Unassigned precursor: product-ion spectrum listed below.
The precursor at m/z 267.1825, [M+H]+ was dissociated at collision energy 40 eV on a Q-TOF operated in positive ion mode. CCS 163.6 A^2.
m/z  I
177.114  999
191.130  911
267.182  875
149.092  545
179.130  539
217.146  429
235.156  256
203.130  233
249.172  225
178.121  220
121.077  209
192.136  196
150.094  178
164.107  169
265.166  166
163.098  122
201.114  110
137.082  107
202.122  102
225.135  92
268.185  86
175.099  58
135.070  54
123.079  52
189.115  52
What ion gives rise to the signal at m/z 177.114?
C9H13N4+
What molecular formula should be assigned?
C13H22N4O2
What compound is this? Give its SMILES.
COCC(O)CN(C)c1cc(N2CCCC2)ncn1
